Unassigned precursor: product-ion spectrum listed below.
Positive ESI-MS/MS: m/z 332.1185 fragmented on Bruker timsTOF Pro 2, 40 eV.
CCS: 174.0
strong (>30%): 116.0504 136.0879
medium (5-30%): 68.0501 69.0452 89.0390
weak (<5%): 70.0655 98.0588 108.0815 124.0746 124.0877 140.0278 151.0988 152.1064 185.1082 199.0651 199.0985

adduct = [M+H]+
formula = C15H17N5O2S
smiles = Cc1nc2n(n1)CCCC2NS(=O)(=O)Cc1cccc(C#N)c1
